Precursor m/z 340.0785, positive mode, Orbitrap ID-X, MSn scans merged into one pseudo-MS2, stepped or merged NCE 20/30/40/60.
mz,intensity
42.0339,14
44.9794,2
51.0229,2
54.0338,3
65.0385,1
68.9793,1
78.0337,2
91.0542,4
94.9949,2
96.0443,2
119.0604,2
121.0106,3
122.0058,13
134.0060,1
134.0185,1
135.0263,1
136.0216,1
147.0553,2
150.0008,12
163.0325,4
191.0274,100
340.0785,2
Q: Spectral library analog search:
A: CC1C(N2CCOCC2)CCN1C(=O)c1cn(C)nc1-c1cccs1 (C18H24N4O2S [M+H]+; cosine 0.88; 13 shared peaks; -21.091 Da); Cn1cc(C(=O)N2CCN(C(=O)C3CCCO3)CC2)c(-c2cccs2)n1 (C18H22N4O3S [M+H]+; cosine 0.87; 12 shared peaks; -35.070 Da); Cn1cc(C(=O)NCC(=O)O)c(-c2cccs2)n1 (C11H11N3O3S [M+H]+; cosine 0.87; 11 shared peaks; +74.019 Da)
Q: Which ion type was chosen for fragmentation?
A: [M+H]+
Q: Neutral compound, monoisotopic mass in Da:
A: 339.0711
Q: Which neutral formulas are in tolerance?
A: C14H17N3O3S2 (+0.3 ppm), C22H13NOS (-1.7 ppm), C12H18ClNO8 (-2.6 ppm), C9H12F3N7O2S (-3.8 ppm); 47 CHNOPSFCl formulas within 5 ppm
Q: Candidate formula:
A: C14H17N3O3S2
Q: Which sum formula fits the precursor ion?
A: C14H18N3O3S2+
Q: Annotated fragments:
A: 191.0274 C9H7N2OS+, 163.0325 C8H7N2S+, 42.0339 C2H4N+
Q: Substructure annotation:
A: amide; sulfone; pyrrolidine; thiophene; pyrazole
Q: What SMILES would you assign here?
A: Cn1cc(C(=O)N2CCC(S(C)(=O)=O)C2)c(-c2cccs2)n1
Q: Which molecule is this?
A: 4-(3-methanesulfonylpyrrolidine-1-carbonyl)-1-methyl-3-(thiophen-2-yl)-1H-pyrazole
